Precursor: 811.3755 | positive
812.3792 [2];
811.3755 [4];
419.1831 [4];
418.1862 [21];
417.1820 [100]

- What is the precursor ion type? [2M+Na]+
- Elemental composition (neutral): C20H30N2O4S
- Major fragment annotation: 417.1820 C20H30N2NaO4S+
- MS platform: Bruker timsTOF Pro 2
- Energy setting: 20 eV
- CCS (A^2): 269.7
